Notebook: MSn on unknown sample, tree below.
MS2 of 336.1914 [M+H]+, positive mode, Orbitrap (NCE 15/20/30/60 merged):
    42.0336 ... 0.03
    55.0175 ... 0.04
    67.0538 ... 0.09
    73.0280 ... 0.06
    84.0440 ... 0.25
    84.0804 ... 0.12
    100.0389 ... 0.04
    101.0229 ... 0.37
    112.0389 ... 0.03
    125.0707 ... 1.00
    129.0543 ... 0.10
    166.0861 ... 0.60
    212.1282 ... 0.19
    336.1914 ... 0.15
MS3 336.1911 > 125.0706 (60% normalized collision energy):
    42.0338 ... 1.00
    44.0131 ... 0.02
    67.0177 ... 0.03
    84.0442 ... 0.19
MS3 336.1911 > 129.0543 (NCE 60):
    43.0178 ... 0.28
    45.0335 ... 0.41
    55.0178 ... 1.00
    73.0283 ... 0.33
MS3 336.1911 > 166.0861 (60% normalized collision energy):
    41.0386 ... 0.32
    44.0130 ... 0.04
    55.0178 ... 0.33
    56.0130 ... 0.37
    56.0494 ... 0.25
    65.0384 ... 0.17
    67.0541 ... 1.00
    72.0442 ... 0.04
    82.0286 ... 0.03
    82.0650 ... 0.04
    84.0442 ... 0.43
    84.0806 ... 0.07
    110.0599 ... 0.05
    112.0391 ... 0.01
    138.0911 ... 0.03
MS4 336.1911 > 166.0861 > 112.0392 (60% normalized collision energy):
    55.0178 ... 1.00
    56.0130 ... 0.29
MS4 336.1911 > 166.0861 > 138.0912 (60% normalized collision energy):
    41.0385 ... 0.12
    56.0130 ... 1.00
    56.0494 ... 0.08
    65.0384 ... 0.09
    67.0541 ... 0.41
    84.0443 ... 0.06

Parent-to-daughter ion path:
C17H26N3O4+ -(C11H17NO3)-> C6H9N2O+
C17H26N3O4+ -(C11H17N3O)-> C6H9O3+
C17H26N3O4+ -(C8H14N2O2)-> C9H12NO2+ -(C4H6)-> C5H6NO2+
C17H26N3O4+ -(C8H14N2O2)-> C9H12NO2+ -(CO)-> C8H12NO+
{"formula": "C17H25N3O4", "smiles": "C(=O)(CCC(=O)N1CCC(Oc2cc(C)nc(C)n2)CC1)OCC"}
